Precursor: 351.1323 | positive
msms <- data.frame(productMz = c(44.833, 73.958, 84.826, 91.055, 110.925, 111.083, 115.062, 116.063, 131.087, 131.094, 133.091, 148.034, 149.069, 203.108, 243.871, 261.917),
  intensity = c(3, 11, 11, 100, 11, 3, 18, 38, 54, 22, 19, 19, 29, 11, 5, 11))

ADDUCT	[M+H]+
NEUTRAL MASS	350.1242
CANDIDATE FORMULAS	C18H17F3N2O2 (+2.3 ppm), C15H21ClF6 (+4.1 ppm), C17H19FN2O5 (-7.9 ppm), C11H22F4N4S2 (+8.1 ppm); 90 CHNOPSFCl formulas within 10 ppm
FORMULA	C18H17F3N2O2
FRAGMENTS	149.069 C8H9N2O+, 116.063 C9H8+, 91.055 C7H7+
GROUPS	amide, benzene ring, pyridine, trifluoromethyl
SMILES	O=C(Cn1cc(C(F)(F)F)ccc1=O)NC1CCCc2ccccc21
INSTRUMENT	Bruker timsTOF Pro 2
COLLISION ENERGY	60 eV
CCS	250.8
